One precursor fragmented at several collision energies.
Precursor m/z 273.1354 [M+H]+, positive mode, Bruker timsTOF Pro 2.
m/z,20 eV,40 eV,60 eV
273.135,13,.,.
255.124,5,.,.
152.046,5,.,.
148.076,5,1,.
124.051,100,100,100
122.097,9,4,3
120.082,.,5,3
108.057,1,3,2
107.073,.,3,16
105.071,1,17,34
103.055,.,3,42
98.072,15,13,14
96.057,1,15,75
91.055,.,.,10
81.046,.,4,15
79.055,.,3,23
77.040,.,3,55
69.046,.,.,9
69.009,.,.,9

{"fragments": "124.051 C5H6N3O+, 107.073 C7H9N+, 105.071 C8H9+, 103.055 C8H7+, 98.072 C4H8N3+, 96.057 C4H6N3+, 91.055 C7H7+, 81.046 C4H5N2+", "formula": "C14H16N4O2", "smiles": "Cc1cc(C)cc(NC(=O)C(=O)Nc2ccn(C)n2)c1", "name": "N'-(3,5-dimethylphenyl)-N-(1-methyl-1H-pyrazol-3-yl)ethanediamide"}
